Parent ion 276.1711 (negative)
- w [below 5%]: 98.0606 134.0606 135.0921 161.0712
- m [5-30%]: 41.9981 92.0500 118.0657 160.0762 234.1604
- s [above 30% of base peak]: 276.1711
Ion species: [M-H]-. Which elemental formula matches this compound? C15H23N3O2. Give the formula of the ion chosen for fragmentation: C15H22N3O2-. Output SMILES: CNCCCC(=O)NC(C)c1cccc(NC(C)=O)c1. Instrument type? Orbitrap ID-X. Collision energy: merged NCE 20/45/60.
